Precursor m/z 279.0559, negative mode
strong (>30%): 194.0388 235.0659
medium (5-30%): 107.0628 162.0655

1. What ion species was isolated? [M-H]-
2. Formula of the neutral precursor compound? C11H12N4O3S
3. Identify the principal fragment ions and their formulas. 235.0659 C10H11N4OS-, 107.0628 C6H7N2-
4. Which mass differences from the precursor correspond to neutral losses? CO2 (carbon dioxide) to 235.0659
5. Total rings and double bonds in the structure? 8
6. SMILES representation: Cc1cc(C(=O)NCc2nc(C(=O)O)cs2)n(C)n1
7. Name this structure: 2-{[(1,3-dimethyl-1H-pyrazol-5-yl)formamido]methyl}-1,3-thiazole-4-carboxylic acid
8. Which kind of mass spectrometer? Bruker timsTOF Pro 2
9. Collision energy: stepped 20/40 eV
10. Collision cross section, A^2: 163.5
